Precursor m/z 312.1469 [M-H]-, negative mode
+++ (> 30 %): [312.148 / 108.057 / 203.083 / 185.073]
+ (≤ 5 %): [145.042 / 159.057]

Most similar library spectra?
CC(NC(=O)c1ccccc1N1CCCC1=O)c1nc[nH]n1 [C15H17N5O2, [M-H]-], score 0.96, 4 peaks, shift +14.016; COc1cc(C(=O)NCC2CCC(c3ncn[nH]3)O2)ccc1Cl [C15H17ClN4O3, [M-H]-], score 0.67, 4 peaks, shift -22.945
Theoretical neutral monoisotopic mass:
313.1539
Based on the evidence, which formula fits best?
C16H19N5O2
Sum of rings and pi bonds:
10
Predicted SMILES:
c1ccc(C(=O)NC(C)c2nnc(C)[nH]2)c(N2CCCC2=O)c1
Instrument:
Bruker timsTOF Pro 2
Collision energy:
stepped 20/40/60 eV
CCS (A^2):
174.3
